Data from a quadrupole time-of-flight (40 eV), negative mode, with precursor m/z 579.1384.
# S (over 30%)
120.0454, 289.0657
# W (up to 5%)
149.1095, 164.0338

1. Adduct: [2M-H]-
2. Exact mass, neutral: 290.0725
3. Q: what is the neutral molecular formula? C14H14N2O3S
4. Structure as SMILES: Cc1nc(C)c(CNC(=O)c2cccc(C(=O)O)c2)s1
